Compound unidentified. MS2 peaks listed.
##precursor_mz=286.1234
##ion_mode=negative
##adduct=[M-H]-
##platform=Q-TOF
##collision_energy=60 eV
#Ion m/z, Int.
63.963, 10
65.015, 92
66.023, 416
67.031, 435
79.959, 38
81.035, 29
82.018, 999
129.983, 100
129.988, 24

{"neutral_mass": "287.1304", "precursor_ion": "C12H20N3O3S-", "fragments": "129.983 C3H2N2O2S-; 67.031 C3H3N2-; 66.023 C3H2N2-", "formula": "C12H21N3O3S", "rdbe": "4", "groups": "alcohol, sulfonamide, imidazole", "smiles": "O=S(=O)(NCC1(CCO)CCCCC1)c1c[nH]cn1"}
